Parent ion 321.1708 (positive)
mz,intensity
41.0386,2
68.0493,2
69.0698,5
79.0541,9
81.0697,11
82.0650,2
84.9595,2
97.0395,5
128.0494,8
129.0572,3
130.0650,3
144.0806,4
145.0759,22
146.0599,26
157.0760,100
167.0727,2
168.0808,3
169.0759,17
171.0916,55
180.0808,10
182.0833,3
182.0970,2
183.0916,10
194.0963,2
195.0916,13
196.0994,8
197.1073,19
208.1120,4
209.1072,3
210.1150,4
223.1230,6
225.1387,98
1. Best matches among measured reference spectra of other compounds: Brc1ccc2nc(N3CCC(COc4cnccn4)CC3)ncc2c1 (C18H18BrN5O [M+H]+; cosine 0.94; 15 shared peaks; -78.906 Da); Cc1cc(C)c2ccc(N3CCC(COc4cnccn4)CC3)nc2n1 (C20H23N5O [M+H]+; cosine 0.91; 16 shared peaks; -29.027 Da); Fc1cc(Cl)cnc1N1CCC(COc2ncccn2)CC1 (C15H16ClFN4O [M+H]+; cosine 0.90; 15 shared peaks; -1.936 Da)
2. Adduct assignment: [M+H]+
3. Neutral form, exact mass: 320.1637
4. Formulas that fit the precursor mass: C19H20N4O (-0.6 ppm), C16H29FOS2 (-2.7 ppm), C16H21FN4O2 (-4.2 ppm); 15 CHNOPSFCl formulas within 5 ppm
5. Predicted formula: C19H20N4O
6. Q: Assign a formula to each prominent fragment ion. 225.1387 C15H17N2+, 171.0916 C11H11N2+, 157.0760 C10H9N2+
7. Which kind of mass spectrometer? Orbitrap ID-X
8. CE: NCE 60%
